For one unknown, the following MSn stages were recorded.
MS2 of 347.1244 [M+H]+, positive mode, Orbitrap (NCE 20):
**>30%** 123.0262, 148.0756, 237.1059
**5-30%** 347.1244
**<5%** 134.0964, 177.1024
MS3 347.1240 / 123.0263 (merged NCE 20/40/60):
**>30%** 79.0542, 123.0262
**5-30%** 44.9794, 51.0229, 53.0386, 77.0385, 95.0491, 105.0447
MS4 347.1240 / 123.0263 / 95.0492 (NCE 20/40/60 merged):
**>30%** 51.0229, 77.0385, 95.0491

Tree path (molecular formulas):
C18H23N2OS2+, minus C11H16N2OS gives C7H7S+
FORMULA	C18H22N2OS2
SMILES	CN(C)c1cccc(C(=O)N2CCSC(c3cccs3)CC2)c1
